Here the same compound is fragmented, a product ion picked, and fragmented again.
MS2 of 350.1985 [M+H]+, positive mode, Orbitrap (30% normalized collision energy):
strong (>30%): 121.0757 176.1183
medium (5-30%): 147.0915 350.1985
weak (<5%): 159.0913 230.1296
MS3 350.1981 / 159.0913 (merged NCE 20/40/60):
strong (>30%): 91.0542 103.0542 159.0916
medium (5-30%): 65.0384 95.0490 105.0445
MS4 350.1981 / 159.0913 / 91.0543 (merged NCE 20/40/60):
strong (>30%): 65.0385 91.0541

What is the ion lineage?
C20H24N5O+, minus C10H13N3O gives C10H11N2+, minus C3H4N2 gives C7H7+
- Determine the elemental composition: C20H23N5O
- Can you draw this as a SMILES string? O=C(CN1CCN(c2ccccn2)CC1)N1N=CCC1c1ccccc1
